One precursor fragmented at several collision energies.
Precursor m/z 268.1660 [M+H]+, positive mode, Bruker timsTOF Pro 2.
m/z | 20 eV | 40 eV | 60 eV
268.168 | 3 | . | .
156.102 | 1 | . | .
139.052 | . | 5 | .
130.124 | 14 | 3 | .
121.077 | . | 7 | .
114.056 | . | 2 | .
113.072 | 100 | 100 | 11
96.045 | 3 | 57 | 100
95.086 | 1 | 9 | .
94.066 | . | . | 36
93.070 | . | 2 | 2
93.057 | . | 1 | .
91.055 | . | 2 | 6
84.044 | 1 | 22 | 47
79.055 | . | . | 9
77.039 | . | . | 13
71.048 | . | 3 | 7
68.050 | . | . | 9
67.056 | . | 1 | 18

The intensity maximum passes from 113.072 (C5H9N2O+) at low energy to 96.045 (C5H6NO+) at high energy.
1. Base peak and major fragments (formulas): 130.124 C7H16NO+, 113.072 C5H9N2O+, 96.045 C5H6NO+, 94.066 C6H8N+, 84.044 C4H6NO+, 77.039 C6H5+, 67.056 C5H7+
2. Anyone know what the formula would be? C13H21N3O3
3. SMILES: Cc1cc(CNC(=O)NC(C)C2CCCCO2)no1
